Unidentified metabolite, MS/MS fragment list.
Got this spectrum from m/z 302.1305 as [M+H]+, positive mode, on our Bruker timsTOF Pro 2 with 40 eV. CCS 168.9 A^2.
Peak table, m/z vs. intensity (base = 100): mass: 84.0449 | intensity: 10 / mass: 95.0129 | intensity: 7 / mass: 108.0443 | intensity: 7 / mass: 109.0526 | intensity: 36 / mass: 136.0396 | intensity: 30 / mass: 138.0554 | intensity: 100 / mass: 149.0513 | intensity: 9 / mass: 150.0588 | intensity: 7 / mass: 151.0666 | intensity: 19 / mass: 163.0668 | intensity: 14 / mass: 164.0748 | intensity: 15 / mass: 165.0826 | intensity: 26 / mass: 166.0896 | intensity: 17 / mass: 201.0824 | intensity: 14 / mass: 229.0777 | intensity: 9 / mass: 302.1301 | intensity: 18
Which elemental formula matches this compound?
C16H16FN3O2
Name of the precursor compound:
5-(7-fluoro-4-methyl-1,2,3,4-tetrahydroquinoxaline-1-carbonyl)-1-methyl-1,2-dihydropyridin-2-one
What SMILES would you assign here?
Cn1cc(C(=O)N2CCN(C)c3ccc(F)cc32)ccc1=O
